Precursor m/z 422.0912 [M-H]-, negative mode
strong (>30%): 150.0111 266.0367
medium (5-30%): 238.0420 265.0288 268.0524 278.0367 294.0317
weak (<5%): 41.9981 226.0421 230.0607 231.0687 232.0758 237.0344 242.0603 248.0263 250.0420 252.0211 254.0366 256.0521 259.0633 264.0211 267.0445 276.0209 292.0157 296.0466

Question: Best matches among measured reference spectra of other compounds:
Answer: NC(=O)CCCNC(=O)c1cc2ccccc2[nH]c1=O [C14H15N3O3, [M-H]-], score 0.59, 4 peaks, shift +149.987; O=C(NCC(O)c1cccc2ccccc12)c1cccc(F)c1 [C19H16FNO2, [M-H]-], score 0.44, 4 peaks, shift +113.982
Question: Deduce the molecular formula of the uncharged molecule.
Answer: C22H18ClN3O4
Question: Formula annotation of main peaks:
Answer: 238.0420 C15H9ClN-, 230.0607 C16H8NO-, 150.0111 C8H5ClN-
Question: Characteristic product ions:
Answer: 41.9981 = cyanate
Question: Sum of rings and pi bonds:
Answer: 15
Question: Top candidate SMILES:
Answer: c12ccc(Cl)cc1c(C1c3cc4c(cc3CC3C(=O)N(C)CC(=O)N31)OCO4)c[nH]2
Question: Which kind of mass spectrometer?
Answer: Orbitrap ID-X
Question: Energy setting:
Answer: NCE 60
